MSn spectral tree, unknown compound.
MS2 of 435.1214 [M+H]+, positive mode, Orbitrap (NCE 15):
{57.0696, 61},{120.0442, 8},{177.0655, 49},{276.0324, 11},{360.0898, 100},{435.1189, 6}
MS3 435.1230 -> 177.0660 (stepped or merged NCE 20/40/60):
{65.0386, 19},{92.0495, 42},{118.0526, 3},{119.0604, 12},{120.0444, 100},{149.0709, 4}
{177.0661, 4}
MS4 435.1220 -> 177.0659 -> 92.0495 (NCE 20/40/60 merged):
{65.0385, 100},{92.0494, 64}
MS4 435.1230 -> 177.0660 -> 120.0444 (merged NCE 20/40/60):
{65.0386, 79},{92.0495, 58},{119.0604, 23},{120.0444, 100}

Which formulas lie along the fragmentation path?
C20H23N2O7S+ -(C11H14O5S)-> C9H9N2O2+ -(C3H3NO2)-> C6H6N+
C20H23N2O7S+ -(C11H14O5S)-> C9H9N2O2+ -(C2H3NO)-> C7H6NO+
formula: C20H22N2O7S
smiles: C(=O)(NCC(=O)O)c1ccccc1NS(=O)(=O)c1ccc(OC(=O)C(C)(C)C)cc1
name: Sivelestat
